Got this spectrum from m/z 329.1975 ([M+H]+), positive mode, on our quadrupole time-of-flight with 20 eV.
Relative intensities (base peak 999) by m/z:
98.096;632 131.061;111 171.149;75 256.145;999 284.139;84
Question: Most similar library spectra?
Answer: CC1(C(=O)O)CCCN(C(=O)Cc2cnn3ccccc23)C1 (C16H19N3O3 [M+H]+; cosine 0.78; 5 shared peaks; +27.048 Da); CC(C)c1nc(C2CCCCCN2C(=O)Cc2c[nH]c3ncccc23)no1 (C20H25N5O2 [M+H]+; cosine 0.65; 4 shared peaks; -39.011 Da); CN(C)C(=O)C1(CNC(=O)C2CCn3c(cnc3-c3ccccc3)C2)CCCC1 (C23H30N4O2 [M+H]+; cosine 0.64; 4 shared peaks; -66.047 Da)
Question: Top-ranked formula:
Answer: C18H24N4O2
Question: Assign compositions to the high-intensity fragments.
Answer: 256.145 C15H18N3O+; 131.061 C8H7N2+; 98.096 C6H12N+
Question: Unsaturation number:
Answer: 9
Question: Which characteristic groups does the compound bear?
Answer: amide, aniline nitrogen, nitrile, benzene ring
Question: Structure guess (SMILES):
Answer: CCNC(=O)C1(NC(=O)CNc2ccc(C#N)cc2)CCCCC1
